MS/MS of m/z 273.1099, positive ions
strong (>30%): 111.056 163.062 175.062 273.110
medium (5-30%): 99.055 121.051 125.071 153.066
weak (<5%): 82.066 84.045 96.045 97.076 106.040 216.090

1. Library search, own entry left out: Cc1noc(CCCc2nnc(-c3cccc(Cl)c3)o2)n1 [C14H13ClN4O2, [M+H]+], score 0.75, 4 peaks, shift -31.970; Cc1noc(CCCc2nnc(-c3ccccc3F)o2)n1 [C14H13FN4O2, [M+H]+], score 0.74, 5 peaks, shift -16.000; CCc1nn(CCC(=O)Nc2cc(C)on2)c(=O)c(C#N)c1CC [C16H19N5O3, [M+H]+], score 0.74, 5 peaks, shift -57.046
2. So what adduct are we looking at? [M+H]+
3. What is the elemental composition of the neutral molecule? C12H12N6O2
4. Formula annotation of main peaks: 175.062 C8H7N4O+, 163.062 C7H7N4O+, 111.056 C5H7N2O+
5. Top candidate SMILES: c1(-c2cnccn2)noc(CCCc2nc(C)no2)n1
6. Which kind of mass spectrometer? Bruker timsTOF Pro 2
7. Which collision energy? 20 eV
8. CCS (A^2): 154.2
